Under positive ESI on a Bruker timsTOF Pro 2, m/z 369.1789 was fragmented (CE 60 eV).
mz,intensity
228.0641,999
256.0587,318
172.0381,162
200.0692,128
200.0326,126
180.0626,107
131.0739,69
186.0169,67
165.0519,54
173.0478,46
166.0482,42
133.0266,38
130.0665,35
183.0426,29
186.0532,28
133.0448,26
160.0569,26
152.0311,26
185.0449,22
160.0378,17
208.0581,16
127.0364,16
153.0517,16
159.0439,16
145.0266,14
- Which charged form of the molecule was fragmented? [M+H]+
- What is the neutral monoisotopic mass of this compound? 368.1712
- Major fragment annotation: 256.0587 C12H9F3NO2+; 228.0641 C11H9F3NO+; 200.0692 C10H9F3N+; 200.0326 C9H5F3NO+; 186.0169 C8H3F3NO+
- Note: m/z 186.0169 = C8H3F3NO+
- Deduce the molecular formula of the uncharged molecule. C19H23F3N2O2
- SMILES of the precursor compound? CC1(C)CCCN(C(=O)c2cc(N3CCCC3=O)cc(C(F)(F)F)c2)C1
